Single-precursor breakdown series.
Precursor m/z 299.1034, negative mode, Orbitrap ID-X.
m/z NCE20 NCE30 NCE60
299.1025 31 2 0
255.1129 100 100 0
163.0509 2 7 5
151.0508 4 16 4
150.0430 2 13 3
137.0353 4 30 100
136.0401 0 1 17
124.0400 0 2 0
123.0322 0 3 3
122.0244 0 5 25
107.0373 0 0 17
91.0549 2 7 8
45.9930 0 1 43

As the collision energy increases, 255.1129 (C15H15N2O2-) gives way to 137.0353 (C6H5N2O2-) as the dominant ion.
- Which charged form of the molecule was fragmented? [M-H]-
- Can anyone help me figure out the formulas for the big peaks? 255.1129 C15H15N2O2-, 151.0508 C7H7N2O2-, 150.0430 C7H6N2O2-, 137.0353 C6H5N2O2-, 136.0401 C7H6NO2-, 122.0244 C6H4NO2-, 107.0373 C6H5NO-, 45.9930 NO2-
- Top-ranked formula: C16H16N2O4
- Compound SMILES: c1(C(=O)O)cc([N+](=O)[O-])ccc1NCCCc1ccccc1
- Proposed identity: NPPB
